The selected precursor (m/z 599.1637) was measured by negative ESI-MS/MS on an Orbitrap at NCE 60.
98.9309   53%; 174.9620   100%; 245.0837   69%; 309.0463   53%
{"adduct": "[M-H]-", "neutral_mass": "600.1710", "formula": "C31H29ClN6O3S", "fragments": "174.9620 C6H4ClO2S-", "name": "Kira8", "smiles": "Cc1ccc2c(NS(=O)(=O)c3ccccc3Cl)cccc2c1Oc1ncccc1-c1ccnc(NC2CCCNC2)n1"}
